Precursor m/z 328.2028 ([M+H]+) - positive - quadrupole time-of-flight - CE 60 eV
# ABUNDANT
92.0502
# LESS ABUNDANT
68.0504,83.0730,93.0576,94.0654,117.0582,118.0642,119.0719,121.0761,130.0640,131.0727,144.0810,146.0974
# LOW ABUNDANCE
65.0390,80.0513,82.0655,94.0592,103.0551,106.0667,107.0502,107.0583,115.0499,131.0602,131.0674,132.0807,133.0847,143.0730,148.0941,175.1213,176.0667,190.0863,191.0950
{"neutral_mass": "327.1947", "precursor_ion": "C19H26N3O2+", "fragments": "130.0640 C9H8N+; 121.0761 C7H9N2+; 117.0582 C8H7N+; 94.0654 C6H8N+; 93.0576 C6H7N+; 92.0502 C6H6N+; 83.0730 C5H9N+; 68.0504 C4H6N+", "formula": "C19H25N3O2", "rdbe": "9", "groups": "methoxy, tertiary amine, aniline nitrogen, benzene ring, pyridine, piperidine", "smiles": "c1c(NC2CCN(Cc3ccccn3)CC2)cc(OC)cc1OC"}
